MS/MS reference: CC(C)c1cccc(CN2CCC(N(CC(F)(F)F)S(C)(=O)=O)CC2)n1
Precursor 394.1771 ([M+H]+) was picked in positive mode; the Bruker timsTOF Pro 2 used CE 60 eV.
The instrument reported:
strong (>30%): 135.1046 [C9H13N+] 120.0811 [C8H10N+]
medium (5-30%): 193.0951 [C8H12F3N2+] 119.0733 [C8H9N+] 134.0969 [C9H12N+] 122.0969 [C8H12N+] 151.0612 138.0530 [C5H7F3N+] 93.0703 107.0732 [C7H9N+] 91.0542 [C7H7+] 79.0544 [C6H7+] 163.1238
weak (<5%): 77.0389 [C6H5+] 96.0806 [C6H10N+] 106.0657 [C7H8N+]
